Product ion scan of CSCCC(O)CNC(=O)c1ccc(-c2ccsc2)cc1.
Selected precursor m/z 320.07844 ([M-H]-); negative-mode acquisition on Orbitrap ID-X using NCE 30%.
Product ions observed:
> 30 %: m/z 46.99554 [CH3S-],159.02650 [C10H7S-],216.04790 [C12H10NOS-],272.07410 [C15H14NO2S-]
5–30 %: m/z 202.03232 [C11H8NOS-],244.04274 [C13H10NO2S-],270.05838,320.07727 [C16H18NO2S2-]
≤ 5 %: m/z 41.99798 [CNO-],186.03775 [C11H8NS-],214.03351,254.06305 [C15H12NOS-]
